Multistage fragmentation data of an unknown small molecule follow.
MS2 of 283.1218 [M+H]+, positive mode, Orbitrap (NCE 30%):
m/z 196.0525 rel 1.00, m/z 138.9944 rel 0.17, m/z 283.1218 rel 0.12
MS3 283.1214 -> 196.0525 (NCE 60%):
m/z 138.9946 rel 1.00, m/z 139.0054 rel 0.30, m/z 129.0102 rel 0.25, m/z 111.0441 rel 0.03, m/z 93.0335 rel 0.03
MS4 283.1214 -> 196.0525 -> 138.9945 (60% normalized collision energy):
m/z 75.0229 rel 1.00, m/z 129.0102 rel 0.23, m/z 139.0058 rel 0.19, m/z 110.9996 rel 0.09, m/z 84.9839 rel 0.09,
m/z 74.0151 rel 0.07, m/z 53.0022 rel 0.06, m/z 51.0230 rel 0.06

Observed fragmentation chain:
C14H20ClN2O2+ -(C4H9NO)-> C10H11ClNO+ -(C3H7N)-> C7H4ClO+
1. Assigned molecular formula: C14H19ClN2O2
2. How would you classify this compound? Benzoic acids and derivatives
3. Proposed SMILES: c1cc(Cl)ccc1C(=O)NCCCN1CCOCC1
4. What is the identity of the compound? Eprobemide
